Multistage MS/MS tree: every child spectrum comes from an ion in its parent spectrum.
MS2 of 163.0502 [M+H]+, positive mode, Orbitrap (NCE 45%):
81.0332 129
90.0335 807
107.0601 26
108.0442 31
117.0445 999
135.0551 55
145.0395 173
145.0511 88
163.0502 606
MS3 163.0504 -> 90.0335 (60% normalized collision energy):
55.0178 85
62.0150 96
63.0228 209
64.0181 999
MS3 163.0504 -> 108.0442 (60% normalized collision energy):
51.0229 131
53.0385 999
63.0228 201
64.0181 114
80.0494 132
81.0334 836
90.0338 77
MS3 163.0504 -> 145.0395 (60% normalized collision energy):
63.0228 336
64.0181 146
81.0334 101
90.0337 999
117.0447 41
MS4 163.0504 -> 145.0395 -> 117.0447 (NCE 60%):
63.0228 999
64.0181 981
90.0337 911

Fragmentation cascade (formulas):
C8H7N2O2+ -(C2HNO)-> C6H6NO+
C8H7N2O2+ -(H2O)-> C8H5N2O+ -(CO)-> C7H5N2+
1. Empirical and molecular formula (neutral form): C8H6N2O2
2. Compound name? 1H-Indazole-7-carboxylic acid
3. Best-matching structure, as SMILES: O=C(O)c1cccc2cn[nH]c12
